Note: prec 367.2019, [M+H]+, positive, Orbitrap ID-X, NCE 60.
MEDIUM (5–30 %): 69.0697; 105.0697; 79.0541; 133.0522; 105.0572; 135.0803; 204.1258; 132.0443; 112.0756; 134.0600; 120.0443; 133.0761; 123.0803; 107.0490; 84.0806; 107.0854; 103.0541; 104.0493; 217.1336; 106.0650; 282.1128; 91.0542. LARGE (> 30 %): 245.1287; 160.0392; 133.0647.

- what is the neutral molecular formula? C22H26N2O3
- Candidate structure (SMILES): N(C(=O)COc1cccc(CC)c1)c1cccc(C(=O)N2CCCCC2)c1
